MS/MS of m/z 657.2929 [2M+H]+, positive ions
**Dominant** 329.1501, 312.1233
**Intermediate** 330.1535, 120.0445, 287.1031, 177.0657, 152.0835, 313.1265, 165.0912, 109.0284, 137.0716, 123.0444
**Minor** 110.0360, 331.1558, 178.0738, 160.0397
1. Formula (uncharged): C18H20N2O4
2. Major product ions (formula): 329.1501 C18H21N2O4+; 312.1233 C18H18NO4+; 120.0445 C7H6NO+
3. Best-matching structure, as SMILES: CCCOc1ccc(OCC(=O)Nc2ccc(C(N)=O)cc2)cc1
4. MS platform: Bruker timsTOF Pro 2
5. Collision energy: 20/40/60 eV combined
6. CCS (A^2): 254.1
